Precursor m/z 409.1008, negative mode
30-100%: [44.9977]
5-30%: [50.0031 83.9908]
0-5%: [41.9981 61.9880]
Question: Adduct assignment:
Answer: [M+HCOO]-
Question: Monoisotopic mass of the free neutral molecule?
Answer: 364.1028
Question: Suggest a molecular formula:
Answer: C16H20N4O2S2
Question: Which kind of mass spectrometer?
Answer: Orbitrap ID-X
Question: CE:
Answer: NCE 60%
